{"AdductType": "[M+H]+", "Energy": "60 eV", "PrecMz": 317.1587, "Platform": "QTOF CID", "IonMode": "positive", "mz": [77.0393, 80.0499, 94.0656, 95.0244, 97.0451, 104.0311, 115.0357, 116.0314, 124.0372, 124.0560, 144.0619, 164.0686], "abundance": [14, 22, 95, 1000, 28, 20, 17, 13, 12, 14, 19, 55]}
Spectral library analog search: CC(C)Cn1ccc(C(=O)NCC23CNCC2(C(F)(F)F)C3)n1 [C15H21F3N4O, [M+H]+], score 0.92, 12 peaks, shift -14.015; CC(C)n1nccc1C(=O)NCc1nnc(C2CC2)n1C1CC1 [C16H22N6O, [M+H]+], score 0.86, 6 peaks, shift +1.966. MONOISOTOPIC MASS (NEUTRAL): 316.1511. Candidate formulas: C14H19F3N4O (+1.0 ppm), C10H21N8O2P (-3.4 ppm), C11H21ClN8O (-4.0 ppm), C9H22F2N6O2S (+6.7 ppm), C9H26ClN6O2P (-9.2 ppm); 40 CHNOPSFCl formulas within 10 ppm. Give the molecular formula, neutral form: C14H19F3N4O. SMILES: CC(C)n1nccc1C(=O)NCC12CNCC1(C(F)(F)F)C2.
